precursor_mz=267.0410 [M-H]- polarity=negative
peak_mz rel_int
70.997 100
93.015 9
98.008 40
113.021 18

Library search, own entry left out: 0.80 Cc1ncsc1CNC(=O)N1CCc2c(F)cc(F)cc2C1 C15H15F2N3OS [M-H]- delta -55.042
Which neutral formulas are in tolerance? C12H10F2N2OS (+0.3 ppm), C9H11F3N2O2S (-3.9 ppm), C12H13O5P (-6.7 ppm), C12H13FN2S2 (-8.0 ppm); 36 CHNOPSFCl formulas within 10 ppm
Molecular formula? C12H10F2N2OS
Determine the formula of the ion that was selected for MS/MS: C12H9F2N2OS-
State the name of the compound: N-[(3,5-difluorophenyl)methyl]-4-methyl-1,3-thiazole-5-carboxamide
What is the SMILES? Cc1ncsc1C(=O)NCc1cc(F)cc(F)c1
Which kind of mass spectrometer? Bruker timsTOF Pro 2
Which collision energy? 40 eV
Collision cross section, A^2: 157.0
